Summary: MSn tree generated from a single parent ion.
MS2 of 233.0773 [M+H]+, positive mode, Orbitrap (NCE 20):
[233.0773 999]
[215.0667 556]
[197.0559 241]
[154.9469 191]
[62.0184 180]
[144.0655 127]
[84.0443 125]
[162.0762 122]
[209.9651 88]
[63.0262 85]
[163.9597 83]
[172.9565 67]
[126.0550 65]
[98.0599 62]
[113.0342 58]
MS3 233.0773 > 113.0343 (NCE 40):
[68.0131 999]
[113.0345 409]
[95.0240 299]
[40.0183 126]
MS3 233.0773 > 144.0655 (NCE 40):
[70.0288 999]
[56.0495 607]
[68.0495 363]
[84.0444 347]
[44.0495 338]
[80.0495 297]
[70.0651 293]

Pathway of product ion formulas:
C8H13N2O6+ -(C4H8O4)-> C4H5N2O2+
C8H13N2O6+ -(C2H3NO3)-> C6H10NO3+
{"formula": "C8H12N2O6", "smiles": "O=C1NC2C(O)C(O)C(O)C(CO)N2C1=O", "name": "kifunensine", "main_genus": "Kitasatospora"}
